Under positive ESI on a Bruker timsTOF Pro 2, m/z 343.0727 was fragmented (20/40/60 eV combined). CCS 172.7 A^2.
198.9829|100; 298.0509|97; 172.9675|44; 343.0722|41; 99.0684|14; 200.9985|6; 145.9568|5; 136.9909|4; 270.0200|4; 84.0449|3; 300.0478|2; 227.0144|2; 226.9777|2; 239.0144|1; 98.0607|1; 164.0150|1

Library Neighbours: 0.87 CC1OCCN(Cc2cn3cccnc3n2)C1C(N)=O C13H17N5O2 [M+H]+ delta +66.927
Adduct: [M+H]+
Formula: C14H16Cl2N4O2
Smiles: CC1OCCN(Cc2cn3cc(Cl)cc(Cl)c3n2)C1C(N)=O
